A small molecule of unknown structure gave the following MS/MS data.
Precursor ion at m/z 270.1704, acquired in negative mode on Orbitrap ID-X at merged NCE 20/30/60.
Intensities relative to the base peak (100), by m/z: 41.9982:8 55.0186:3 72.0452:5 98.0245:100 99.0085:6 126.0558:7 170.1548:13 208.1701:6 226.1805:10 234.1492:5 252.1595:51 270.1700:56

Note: [M-H]- assumed; M = 270.1704 + 1.0073 = 271.1777 Da.
3 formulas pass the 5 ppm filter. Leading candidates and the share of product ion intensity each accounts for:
C15H26FNS +2.5 ppm, 0%
C14H25NO4 -2.5 ppm, 98%
C7H22FN7O3 +3.2 ppm, 3%
C14H25NO4 accounts for m/z 170.1548 as C10H20NO-, something the runner-up C7H22FN7O3 cannot do.
Selected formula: C14H25NO4 (error -2.5 ppm, RDBE 3).
Fragment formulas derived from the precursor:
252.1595 C14H22NO3-, loss of water (H2O)
226.1805 C13H24NO2-, loss of carbon dioxide (CO2)
208.1701 C13H22NO-, loss of CH2O3
170.1548 C10H20NO-, loss of C4H4O3
126.0558 C6H8NO2-, loss of C8H16O2
99.0085 C4H3O3-, loss of C10H21NO
98.0245 C4H4NO2-, loss of C10H20O2
72.0452 C3H6NO-, loss of C11H18O3
41.9982 CNO-, loss of C13H24O3; cyanate
Class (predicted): Fatty Acyls / Fatty amides
The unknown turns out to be 4-oxo-4-(3-oxodecan-2-ylamino)butanoic acid; its formula is C14H25NO4 and its SMILES is CCCCCCCC(=O)C(C)NC(=O)CCC(=O)O.
